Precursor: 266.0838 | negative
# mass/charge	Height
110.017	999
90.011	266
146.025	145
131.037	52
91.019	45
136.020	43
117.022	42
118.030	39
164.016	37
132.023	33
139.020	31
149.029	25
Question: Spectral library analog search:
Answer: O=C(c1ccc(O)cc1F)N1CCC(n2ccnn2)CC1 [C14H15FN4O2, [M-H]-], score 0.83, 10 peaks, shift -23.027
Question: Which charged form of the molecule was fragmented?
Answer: [M-H]-
Question: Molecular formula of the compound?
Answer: C13H14FNO4
Question: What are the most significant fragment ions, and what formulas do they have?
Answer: 146.025 C8H4NO2-; 110.017 C6H3FO-; 90.011 C6H2O-
Question: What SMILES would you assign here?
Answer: COC(=O)CN(C(=O)c1ccc(O)cc1F)C1CC1
Question: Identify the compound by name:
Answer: methyl 2-[N-cyclopropyl-1-(2-fluoro-4-hydroxyphenyl)formamido]acetate
Question: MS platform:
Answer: Bruker timsTOF Pro 2
Question: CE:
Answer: 60 eV
Question: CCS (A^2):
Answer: 160.9
